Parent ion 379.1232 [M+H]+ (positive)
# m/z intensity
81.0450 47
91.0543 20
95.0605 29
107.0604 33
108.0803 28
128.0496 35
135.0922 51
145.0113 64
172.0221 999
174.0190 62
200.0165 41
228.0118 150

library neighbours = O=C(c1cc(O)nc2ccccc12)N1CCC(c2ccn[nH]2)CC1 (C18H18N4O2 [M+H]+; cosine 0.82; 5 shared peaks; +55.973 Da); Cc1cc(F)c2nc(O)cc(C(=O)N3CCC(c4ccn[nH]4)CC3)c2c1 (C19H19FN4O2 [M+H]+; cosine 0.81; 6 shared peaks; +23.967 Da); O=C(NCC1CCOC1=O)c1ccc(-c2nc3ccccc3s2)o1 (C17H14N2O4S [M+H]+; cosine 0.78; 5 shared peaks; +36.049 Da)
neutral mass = 378.1150
candidate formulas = C20H15F5N2 (+1.0 ppm), C20H18N4O2S (+2.3 ppm), C14H18ClF3N6O (-6.2 ppm), C17H28ClO3PS (-6.9 ppm); 144 CHNOPSFCl formulas within 10 ppm
formula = C20H18N4O2S
fragments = 228.0118 C12H6NO2S+; 172.0221 C10H6NS+; 135.0922 C8H11N2+
smiles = O=C(c1ccc(-c2nc3ccccc3s2)o1)N1CCC(c2c[nH]cn2)CC1
name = 2-{5-[4-(1H-imidazol-4-yl)piperidine-1-carbonyl]furan-2-yl}-1,3-benzothiazole
instrument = Bruker timsTOF Pro 2
collision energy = 60 eV
ccs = 184.8
